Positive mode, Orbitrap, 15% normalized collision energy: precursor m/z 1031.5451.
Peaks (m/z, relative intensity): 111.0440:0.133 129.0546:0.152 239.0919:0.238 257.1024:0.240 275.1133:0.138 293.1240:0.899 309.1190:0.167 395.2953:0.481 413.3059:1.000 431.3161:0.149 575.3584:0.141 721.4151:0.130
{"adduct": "[M+H-H2O]+", "formula": "C51H84O22", "groups": "alcohol; methoxy; glycoside; steroid-type tetracycle", "smiles": "COC1(CCC(C)COC2OC(CO)C(O)C(O)C2O)OC2CC3C4CC=C5CC(OC6OC(CO)C(OC7OC(CO)C(O)C7O)C(OC7OC(C)C(O)C(O)C7O)C6O)CCC5(C)C4CCC3(C)C2C1C"}
